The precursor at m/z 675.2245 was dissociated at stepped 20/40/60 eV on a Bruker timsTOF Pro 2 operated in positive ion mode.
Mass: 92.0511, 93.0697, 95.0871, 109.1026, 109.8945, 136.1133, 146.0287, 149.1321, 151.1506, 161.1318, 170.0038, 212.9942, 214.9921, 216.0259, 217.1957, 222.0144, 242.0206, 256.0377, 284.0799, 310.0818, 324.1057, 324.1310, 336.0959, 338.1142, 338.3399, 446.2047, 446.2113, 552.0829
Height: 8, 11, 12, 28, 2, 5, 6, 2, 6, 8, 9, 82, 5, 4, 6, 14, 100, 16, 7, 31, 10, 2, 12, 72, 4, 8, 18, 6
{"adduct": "[2M+H]+", "neutral_mass": "337.1072", "formula": "C13H18F3N3O2S", "fragments": "338.1142 C13H19F3N3O2S+, 242.0206 C6H7F3N3O2S+, 222.0144 C6H6F2N3O2S+, 212.9942 C5H4F3N2O2S+, 109.1026 C8H13+, 95.0871 C7H11+, 93.0697 C7H9+", "groups": "sulfonamide, pyrazole, trifluoromethyl", "smiles": "C(F)(F)(F)c1nn(C)cc1S(=O)(=O)N1CC(C)(C)C1C1CC1", "name": "4-[(2-cyclopropyl-3,3-dimethylazetidin-1-yl)sulfonyl]-1-methyl-3-(trifluoromethyl)-1H-pyrazole"}
